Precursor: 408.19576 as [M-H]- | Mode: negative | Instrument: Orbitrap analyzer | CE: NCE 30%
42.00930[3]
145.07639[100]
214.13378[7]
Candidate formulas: C21H24FN7O (+1.0 ppm), C28H27NO2 (-2.8 ppm), C20H34ClF2NOS (+3.1 ppm), C12H30ClF2N7O4 (+3.5 ppm); 43 CHNOPSFCl formulas within 5 ppm
So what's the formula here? C21H24FN7O
What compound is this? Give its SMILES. CCc1cccc(-n2nnnc2N2CCN(C(=O)Nc3ccc(C)c(F)c3)CC2)c1
Library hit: 4-[1-(3-ETHYLPHENYL)-1H-1,2,3,4-TETRAZOL-5-YL]-N-(3-FLUORO-4-METHYLPHENYL)PIPERAZINE-1-CARBOXAMIDE
